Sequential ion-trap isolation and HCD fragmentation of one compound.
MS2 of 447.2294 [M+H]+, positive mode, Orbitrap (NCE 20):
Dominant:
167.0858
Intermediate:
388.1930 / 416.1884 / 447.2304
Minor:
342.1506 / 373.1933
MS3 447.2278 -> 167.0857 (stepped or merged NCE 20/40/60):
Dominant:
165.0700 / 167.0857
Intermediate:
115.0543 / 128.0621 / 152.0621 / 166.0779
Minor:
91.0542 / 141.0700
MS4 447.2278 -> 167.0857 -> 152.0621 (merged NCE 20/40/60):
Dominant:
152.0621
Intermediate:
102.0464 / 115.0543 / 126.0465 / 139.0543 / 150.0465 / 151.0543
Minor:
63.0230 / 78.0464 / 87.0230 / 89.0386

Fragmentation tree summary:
C27H31N2O4+ -(C14H20N2O4)-> C13H11+ -(CH3)-> C12H8+
FORMULA: C27H30N2O4
SMILES: c1ccc(-c2ccc(CN3C(=O)C(CC(=O)NC)C4(C(=O)OCC)CCCC=C34)cc2)cc1
NAME: Fumarate hydratase-IN-1
